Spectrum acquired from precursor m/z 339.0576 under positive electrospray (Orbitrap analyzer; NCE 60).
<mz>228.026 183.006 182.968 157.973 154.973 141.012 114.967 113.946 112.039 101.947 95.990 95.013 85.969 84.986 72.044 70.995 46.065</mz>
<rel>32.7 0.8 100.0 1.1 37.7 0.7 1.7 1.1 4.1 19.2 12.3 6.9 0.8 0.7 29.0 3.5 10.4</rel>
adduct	[M+H]+
formula	C13H14N4O3S2
groups	amide, furan, thiazole
smiles	Cc1nc(NC(=S)NC(=O)c2ccco2)sc1C(=O)N(C)C
name	2-{[(2-furoylamino)carbothioyl]amino}-N,N,4-trimethyl-1,3-thiazole-5-carboxamide
